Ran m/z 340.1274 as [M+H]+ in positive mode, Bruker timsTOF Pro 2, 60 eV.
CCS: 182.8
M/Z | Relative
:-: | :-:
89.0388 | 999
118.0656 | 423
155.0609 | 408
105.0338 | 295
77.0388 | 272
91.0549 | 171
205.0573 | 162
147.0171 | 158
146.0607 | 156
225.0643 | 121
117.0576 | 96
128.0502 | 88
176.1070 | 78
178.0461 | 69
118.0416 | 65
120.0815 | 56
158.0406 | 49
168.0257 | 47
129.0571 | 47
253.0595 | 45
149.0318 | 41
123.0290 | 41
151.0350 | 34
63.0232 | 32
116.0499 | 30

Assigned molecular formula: C16H16F3N3O2. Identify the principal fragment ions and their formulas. 155.0609 C10H7N2+, 118.0656 C8H8N+, 105.0338 C7H5O+, 89.0388 C7H5+, 77.0388 C6H5+. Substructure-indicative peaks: 105.0338 = benzoyl; 77.0388 = phenyl. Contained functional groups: amide, alcohol, benzene ring, pyrazole, trifluoromethyl. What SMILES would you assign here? O=C(c1ccc(Cn2ccc(C(F)(F)F)n2)cc1)N1CC(CO)C1.
